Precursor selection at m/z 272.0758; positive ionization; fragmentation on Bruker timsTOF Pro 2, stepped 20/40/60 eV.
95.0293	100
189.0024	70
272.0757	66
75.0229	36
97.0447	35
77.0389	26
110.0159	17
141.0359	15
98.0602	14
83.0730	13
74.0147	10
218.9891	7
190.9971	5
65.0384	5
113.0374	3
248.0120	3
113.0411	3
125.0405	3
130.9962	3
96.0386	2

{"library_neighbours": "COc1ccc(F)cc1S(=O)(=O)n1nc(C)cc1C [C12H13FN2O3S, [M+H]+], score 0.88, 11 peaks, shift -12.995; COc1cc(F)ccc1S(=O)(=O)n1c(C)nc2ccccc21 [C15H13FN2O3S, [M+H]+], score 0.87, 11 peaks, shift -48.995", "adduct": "[M+H-H2O]+", "formula": "C12H16FNO4S", "fragments": "189.0024 C7H6FO3S+; 95.0293 C6H4F+; 75.0229 C6H3+", "diagnostic_ions": "77.0389 = phenyl", "smiles": "c1cc(F)cc(S(=O)(=O)NCC2CCCO2)c1OC", "name": "5-fluoro-2-methoxy-N-[(oxolan-2-yl)methyl]benzene-1-sulfonamide"}
